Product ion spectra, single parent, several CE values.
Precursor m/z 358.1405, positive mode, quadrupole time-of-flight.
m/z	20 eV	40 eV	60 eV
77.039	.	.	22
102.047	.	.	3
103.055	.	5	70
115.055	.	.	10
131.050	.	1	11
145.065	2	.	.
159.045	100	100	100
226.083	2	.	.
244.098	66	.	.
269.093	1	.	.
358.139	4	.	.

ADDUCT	[M+H]+
FRAGMENTS	244.098 C14H14NO3+, 159.045 C10H7O2+, 131.050 C9H7O+, 115.055 C9H7+, 103.055 C8H7+, 77.039 C6H5+
FORMULA	C18H19N3O5
SMILES	COCc1nc(C2COCCN2C(=O)c2oc3ccccc3c2C)no1
NAME	3-[5-(methoxymethyl)-1,2,4-oxadiazol-3-yl]-4-(3-methyl-1-benzofuran-2-carbonyl)morpholine
